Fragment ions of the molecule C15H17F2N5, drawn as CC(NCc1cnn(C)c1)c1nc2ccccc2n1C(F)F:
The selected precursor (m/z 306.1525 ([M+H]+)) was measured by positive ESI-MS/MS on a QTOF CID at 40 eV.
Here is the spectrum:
(95.061, 100) C5H7N2+; (119.061, 5) C7H7N2+; (138.103, 2) C7H12N3+; (169.058, 12) C8H7F2N2+
CCS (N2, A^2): 164.4
